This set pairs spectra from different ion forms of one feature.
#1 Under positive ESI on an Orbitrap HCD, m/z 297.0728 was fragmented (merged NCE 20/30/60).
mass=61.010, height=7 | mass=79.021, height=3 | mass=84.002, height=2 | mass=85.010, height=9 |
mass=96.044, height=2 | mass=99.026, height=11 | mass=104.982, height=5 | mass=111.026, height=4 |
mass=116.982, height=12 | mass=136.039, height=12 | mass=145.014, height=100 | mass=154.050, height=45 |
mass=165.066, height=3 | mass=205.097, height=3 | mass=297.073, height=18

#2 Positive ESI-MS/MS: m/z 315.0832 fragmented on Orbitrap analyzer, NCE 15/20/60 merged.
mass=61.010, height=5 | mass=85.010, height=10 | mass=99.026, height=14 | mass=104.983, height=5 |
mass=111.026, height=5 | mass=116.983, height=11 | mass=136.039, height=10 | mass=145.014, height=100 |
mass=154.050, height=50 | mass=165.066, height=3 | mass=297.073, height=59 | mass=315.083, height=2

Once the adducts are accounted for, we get 314.0761 from 297.0728 as [M+H-H2O]+; 314.0759 from 315.0832 as [M+H]+.
{"formula": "C13H18N2O3S2", "fragments": "from the [M+H-H2O]+ precursor, 145.014 C6H9S2+, 136.039 C7H6NO2+, 116.982 C4H5S2+, 99.026 C5H7S+, 85.010 C4H5S+", "smiles": "Cn1cccc(C(=O)NCC2(O)CSCCSC2)c1=O"}
